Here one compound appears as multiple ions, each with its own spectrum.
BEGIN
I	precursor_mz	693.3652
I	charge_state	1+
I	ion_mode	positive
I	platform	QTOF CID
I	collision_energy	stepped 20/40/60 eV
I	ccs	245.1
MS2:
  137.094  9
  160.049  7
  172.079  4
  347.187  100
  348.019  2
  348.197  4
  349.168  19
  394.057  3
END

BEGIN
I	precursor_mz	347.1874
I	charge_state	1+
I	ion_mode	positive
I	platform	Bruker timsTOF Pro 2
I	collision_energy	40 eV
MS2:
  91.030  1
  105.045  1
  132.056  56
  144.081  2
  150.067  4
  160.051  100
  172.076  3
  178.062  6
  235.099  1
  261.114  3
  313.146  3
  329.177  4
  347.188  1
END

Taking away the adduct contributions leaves 346.1790 from 693.3652 as [2M+H]+; 346.1801 from 347.1874 as [M+H]+.
FORMULA: C21H22N4O
FRAGMENTS: from the [2M+H]+ precursor, 347.187 C21H23N4O+
SMILES: Cn1cnc2c(C(=O)N3c4ccccc4C4(C)CCCCC34)ccnc21
